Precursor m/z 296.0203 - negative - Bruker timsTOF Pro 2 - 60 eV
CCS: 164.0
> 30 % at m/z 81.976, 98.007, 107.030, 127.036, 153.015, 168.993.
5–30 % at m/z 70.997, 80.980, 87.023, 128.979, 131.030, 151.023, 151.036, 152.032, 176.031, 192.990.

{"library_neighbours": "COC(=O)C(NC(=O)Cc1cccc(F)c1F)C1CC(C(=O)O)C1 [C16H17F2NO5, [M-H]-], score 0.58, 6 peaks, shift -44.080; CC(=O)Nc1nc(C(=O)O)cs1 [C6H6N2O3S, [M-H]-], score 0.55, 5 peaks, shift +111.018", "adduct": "[M-H]-", "candidate_formulas": "C13H9F2NO3S (+1.5 ppm), C10H7F4NO5 (+5.2 ppm), C9H16NO4PS2 (+5.9 ppm), C5H14ClF2N5OS2 (-6.9 ppm); 59 CHNOPSFCl formulas within 10 ppm", "formula": "C13H9F2NO3S", "fragments": "153.015 C8H3F2O-, 127.036 C7H5F2-, 98.007 C4H4NS-", "smiles": "O=C(Cc1ccc(F)c(F)c1)Nc1cc(C(=O)O)cs1"}
